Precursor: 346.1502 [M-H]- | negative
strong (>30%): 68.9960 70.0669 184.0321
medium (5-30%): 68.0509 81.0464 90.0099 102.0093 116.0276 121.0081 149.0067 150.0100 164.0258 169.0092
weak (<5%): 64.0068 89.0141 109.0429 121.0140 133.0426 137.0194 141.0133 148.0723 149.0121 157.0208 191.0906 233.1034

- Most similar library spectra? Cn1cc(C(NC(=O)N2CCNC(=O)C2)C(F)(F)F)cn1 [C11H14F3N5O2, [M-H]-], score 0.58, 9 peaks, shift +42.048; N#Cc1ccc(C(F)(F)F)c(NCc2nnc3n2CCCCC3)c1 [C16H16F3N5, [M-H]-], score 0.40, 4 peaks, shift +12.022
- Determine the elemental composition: C14H20F3N5O2
- Moieties: amide, urea, pyrazole, trifluoromethyl
- Proposed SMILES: CC(=O)N1CCCN(C(=O)NC(c2cnn(C)c2)C(F)(F)F)CC1
- Instrument: Bruker timsTOF Pro 2
- Energy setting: 60 eV
- CCS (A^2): 174.8
